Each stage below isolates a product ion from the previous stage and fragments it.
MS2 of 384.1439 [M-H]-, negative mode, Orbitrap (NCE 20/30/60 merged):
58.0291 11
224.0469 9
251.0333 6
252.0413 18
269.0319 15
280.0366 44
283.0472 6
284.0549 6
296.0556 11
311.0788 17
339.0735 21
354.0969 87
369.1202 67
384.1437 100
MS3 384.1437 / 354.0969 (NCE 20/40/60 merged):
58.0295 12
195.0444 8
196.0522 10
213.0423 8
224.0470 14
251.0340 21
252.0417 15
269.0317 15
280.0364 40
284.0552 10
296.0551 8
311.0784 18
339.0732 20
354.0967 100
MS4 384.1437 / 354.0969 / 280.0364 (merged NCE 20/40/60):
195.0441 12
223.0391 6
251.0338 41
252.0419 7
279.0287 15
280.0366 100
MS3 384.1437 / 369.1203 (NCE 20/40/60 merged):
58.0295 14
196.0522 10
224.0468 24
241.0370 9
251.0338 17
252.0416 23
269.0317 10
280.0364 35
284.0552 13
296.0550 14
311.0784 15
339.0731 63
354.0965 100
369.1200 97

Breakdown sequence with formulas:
C21H22NO6-, minus C2H6 gives C19H16NO6-
C21H22NO6-, minus CH3 gives C20H19NO6-
Question: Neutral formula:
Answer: C21H23NO6
Question: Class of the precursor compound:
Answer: Hydrocarbon derivatives > Tropones
Question: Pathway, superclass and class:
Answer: Alkaloids; Tyrosine alkaloids; Phenethylisoquinoline alkaloids
Question: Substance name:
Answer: 3-Desmethylcolchicine
Question: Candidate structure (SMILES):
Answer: COc1c(O)cc2c(c1OC)-c1ccc(OC)c(=O)cc1C(NC(C)=O)CC2
Question: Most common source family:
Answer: Colchicaceae
